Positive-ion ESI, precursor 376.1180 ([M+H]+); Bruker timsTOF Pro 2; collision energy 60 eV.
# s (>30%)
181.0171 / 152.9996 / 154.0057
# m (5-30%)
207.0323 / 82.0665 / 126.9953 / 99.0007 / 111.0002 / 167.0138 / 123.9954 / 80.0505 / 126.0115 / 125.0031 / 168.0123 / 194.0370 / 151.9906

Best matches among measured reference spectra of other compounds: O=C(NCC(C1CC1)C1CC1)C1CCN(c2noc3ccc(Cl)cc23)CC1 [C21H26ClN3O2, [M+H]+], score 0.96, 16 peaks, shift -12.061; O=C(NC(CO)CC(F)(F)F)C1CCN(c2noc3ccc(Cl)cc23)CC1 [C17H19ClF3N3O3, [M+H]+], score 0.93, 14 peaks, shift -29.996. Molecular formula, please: C17H18ClN5O3. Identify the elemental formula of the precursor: C17H19ClN5O3+. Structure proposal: CC(NC(=O)C1CCN(c2noc3ccc(Cl)cc23)CC1)c1ncon1.
